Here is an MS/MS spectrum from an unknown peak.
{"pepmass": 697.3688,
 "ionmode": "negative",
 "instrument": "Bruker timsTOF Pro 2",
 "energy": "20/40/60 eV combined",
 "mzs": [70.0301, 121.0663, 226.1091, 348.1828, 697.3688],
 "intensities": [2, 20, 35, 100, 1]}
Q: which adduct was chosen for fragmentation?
[2M-H]-
What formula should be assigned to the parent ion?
C38H53N2O10-
MolecularFormula:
C19H27NO5
Give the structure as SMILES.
C(NC(=O)CCOc1cc(C)ccc1C)C(C(=O)O)C1CCOCC1
